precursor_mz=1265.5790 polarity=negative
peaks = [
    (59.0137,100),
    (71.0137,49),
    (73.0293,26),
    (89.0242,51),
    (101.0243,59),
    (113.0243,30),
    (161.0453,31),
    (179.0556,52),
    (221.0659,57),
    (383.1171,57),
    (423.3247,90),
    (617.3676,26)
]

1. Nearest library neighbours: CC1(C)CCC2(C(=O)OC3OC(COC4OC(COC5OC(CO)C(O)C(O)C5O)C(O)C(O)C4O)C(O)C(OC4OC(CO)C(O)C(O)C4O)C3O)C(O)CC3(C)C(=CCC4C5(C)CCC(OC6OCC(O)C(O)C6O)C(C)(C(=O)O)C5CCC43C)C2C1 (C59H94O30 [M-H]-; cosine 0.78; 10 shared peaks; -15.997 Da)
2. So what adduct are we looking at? [M-H]-
3. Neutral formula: C59H94O29
4. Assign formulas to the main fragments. 221.0659 C8H13O7-; 101.0243 C4H5O3-; 59.0137 C2H3O2-
5. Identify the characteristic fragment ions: 113.0243 = hexuronic-acid or hexose ring fragment, 59.0137 = acetate or sugar cross-ring ion
6. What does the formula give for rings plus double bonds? 13
7. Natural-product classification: Terpenoids; Triterpenoids
8. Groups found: carboxylic acid; ester; alcohol; glycoside
9. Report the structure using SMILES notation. CC1(C)CCC2(C(=O)OC3OC(COC4OC(CO)C(O)C(O)C4OC4OC(CO)C(O)C(O)C4O)C(O)C(OC4OC(CO)C(O)C(O)C4O)C3O)CCC3(C)C(=CCC4C5(C)CCC(OC6OCC(O)C(O)C6O)C(C)(C(=O)O)C5CCC43C)C2C1
10. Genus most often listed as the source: Dianthus
11. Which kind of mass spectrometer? Orbitrap ID-X, MSn scans merged into one pseudo-MS2
12. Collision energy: stepped or merged NCE 20/30/40/60
